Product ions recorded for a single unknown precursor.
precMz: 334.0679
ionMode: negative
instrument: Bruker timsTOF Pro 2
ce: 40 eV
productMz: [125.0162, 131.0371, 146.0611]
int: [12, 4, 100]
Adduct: [M-H]-
Neutral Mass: 335.0747
Precursor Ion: C17H17ClNO2S-
Formula: C17H18ClNO2S
Rdbe: 9
Smiles: Cc1c(CS(C)=O)cccc1NC(=O)Cc1cccc(Cl)c1
